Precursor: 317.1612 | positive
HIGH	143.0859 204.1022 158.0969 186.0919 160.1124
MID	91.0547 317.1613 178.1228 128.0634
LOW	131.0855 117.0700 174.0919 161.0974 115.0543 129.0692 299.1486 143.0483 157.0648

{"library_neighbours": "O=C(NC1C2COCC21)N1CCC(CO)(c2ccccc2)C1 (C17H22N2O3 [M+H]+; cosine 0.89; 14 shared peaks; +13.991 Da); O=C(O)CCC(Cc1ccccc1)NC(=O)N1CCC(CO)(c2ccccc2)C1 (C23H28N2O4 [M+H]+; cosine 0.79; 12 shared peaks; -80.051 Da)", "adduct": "[M+H]+", "formula": "C16H20N4O3", "precursor_ion": "C16H21N4O3+", "fragments": "204.1022 C12H14NO2+, 186.0919 C12H12NO+, 160.1124 C11H14N+, 158.0969 C11H12N+, 143.0859 C11H11+", "smiles": "Cc1nonc1CNC(=O)N1CCC(CO)(c2ccccc2)C1", "instrument": "Bruker timsTOF Pro 2", "collision_energy": "20 eV", "ccs": "175.7"}
